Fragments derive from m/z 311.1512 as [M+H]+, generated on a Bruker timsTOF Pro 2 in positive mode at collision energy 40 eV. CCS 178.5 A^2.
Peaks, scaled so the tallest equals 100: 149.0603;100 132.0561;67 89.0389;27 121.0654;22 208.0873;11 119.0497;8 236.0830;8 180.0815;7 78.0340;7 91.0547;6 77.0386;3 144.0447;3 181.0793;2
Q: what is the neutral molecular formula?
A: C17H18N4O2
Q: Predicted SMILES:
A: COCc1cccc(C(=O)N(C)Cc2nnc3ccccn23)c1
